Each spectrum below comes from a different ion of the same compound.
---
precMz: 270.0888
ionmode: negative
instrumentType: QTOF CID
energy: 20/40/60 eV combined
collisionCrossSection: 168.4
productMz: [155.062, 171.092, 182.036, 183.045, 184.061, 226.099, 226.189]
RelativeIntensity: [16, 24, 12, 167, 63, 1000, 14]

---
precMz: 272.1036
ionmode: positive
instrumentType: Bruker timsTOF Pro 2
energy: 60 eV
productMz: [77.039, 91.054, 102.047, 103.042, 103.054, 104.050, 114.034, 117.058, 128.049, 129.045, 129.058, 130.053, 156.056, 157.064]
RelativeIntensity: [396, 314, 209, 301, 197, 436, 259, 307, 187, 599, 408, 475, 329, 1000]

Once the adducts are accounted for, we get 271.0961 from 270.0888 as [M-H]-, 271.0963 from 272.1036 as [M+H]+.
Chemical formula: C14H13N3O3. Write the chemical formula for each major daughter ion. from the [M+H]+ precursor, 156.056 C9H6N3+. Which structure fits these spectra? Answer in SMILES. CC(C)n1ncc2c(C(=O)O)cc(-c3ccco3)nc21.
